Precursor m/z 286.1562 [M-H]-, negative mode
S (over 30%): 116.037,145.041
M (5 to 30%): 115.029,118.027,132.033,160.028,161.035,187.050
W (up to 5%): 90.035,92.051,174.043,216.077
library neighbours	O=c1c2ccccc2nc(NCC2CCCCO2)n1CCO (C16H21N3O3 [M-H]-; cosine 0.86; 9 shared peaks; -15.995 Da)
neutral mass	287.1634
formula	C16H21N3O2
fragments	187.050 C10H7N2O2-; 145.041 C8H5N2O-; 116.037 C7H4N2-; 115.029 C7H3N2-
smiles	CC(CNc1nc2ccccc2c(=O)n1CCO)C1CC1
name	2-[(2-cyclopropylpropyl)amino]-3-(2-hydroxyethyl)-3,4-dihydroquinazolin-4-one
instrument	Bruker timsTOF Pro 2
collision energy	60 eV
ccs	169.4
